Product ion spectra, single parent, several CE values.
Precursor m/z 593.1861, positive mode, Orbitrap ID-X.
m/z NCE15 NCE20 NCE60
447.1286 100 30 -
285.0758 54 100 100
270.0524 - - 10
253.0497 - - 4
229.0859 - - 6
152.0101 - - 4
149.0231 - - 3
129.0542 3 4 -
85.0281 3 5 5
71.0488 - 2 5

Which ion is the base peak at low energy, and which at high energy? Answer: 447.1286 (C22H23O10+) and 285.0758 (C16H13O5+), respectively.
1. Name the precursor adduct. [M+H]+
2. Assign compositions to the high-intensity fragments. 447.1286 C22H23O10+; 285.0758 C16H13O5+
3. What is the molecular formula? C28H32O14
4. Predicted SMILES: COc1ccc(-c2coc3cc(OC4OC(COC5OC(C)C(O)C(O)C5O)C(O)C(O)C4O)cc(O)c3c2=O)cc1
